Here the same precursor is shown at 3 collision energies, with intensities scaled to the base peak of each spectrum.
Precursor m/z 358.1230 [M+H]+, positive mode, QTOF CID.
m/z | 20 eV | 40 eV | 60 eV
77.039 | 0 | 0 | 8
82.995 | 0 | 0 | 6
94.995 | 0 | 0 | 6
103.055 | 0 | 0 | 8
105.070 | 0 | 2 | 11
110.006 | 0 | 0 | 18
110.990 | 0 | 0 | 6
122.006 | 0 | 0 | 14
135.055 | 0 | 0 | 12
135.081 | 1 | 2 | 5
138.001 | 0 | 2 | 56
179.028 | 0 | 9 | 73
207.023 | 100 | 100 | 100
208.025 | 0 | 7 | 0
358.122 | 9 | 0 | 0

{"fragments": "179.028 C8H7N2OS+; 105.070 C8H9+", "formula": "C18H19N3O3S", "smiles": "O=C(NCCc1ccccc1OC)c1sc2ncn(C)c(=O)c2c1C"}
